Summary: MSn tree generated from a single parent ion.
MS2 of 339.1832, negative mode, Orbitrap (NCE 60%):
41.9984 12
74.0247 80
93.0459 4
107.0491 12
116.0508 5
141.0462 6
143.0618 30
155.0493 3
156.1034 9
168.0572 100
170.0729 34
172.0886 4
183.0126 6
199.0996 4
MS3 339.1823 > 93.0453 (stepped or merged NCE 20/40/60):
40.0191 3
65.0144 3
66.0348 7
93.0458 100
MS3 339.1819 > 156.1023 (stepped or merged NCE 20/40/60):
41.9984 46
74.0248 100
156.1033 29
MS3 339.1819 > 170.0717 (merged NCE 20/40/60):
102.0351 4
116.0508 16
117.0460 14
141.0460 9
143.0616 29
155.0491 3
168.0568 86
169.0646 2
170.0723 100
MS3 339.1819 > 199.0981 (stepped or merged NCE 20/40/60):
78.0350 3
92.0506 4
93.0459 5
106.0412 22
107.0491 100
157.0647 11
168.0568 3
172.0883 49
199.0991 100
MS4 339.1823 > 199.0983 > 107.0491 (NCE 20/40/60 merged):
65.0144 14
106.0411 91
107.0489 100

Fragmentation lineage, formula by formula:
C19H23N4O2- -(C14H18N2O2)-> C5H5N2-
C19H23N4O2- -(C11H9N3)-> C8H14NO2-
C19H23N4O2- -(C9H15NO2)-> C10H8N3-
C19H23N4O2- -(C8H12O2)-> C11H11N4- -(C6H6N)-> C5H5N3-
1. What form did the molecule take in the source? [M-H]-
2. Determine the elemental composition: C19H24N4O2
3. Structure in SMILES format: O=C(COC1CCCCC1)N1CCc2[nH]cnc2C1c1cccnc1
